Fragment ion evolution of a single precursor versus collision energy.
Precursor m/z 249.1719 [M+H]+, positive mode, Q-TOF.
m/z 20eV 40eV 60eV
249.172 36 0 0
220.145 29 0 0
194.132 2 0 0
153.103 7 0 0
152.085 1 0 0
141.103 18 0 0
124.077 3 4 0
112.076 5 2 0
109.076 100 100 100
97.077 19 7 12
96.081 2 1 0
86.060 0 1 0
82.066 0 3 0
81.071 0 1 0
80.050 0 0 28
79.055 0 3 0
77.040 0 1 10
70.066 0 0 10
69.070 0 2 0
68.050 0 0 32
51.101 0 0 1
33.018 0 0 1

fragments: 220.145 C12H18N3O+, 141.103 C7H13N2O+, 109.076 C6H9N2+, 97.077 C5H9N2+, 80.050 C5H6N+, 70.066 C4H8N+, 68.050 C4H6N+
formula: C13H20N4O
smiles: Cc1n[nH]c(C)c1CNC(=O)C1C2CCNCC21
